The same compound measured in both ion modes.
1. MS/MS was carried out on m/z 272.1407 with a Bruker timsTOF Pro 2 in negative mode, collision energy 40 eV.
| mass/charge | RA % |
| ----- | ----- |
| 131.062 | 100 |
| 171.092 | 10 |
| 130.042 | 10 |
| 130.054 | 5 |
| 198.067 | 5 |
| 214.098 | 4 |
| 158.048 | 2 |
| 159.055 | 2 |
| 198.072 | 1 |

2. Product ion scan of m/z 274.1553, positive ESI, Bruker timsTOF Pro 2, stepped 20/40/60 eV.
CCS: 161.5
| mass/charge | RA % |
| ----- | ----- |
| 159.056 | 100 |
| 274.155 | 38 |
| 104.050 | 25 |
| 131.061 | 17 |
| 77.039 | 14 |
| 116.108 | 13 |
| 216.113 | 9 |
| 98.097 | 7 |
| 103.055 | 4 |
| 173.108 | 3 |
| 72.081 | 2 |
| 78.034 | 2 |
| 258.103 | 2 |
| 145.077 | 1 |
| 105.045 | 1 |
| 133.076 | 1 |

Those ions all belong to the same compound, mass 273.1480 from 272.1407 as [M-H]-; 273.1480 from 274.1553 as [M+H]+.
{"formula": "C15H19N3O2", "fragments": "from the [M-H]- precursor, 214.098 C12H12N3O-, 198.067 C11H8N3O-, 131.062 C8H7N2-, 130.054 C8H6N2-, 130.042 C7H4N3-", "smiles": "Cc1cccc2c(C(=O)N3CCCOC(C)C3)n[nH]c12", "name": "7-methyl-3-(2-methyl-1,4-oxazepane-4-carbonyl)-1H-indazole"}
